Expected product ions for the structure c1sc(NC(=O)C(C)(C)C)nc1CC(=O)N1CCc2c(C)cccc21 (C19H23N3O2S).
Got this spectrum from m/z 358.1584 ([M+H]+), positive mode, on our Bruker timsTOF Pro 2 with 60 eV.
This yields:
#	m/z	intensidade
1	134.097	1.000
2	132.081	0.356
3	119.073	0.318
4	113.017	0.313
5	160.077	0.310
6	117.060	0.226
7	115.054	0.093
8	105.070	0.087
9	142.066	0.068
10	91.055	0.055
11	141.012	0.037
12	86.006	0.021
Collision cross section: 195.1
